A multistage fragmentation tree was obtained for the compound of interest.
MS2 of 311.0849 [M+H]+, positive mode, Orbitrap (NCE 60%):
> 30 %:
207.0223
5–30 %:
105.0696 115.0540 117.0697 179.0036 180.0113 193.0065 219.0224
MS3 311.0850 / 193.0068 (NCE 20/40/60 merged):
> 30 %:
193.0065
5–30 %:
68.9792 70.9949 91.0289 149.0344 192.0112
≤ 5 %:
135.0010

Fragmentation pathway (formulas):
C17H15N2O2S+, minus C9H10 gives C8H5N2O2S+
{"formula": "C17H14N2O2S", "smiles": "N1(c2nc3cc4c(cc3s2)OCO4)CCc2ccccc2C1"}
